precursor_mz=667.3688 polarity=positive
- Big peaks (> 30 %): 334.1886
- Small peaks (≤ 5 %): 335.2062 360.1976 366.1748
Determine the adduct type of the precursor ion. [2M+H]+
Based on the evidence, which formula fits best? C16H23N5O3
MS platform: Bruker timsTOF Pro 2
Energy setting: 20 eV
CCS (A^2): 242.6
